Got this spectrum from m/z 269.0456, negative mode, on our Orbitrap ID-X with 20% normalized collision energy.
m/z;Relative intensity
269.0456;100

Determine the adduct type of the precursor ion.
[M-H]-
Neutral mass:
270.0528
Neutral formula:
C15H10O5
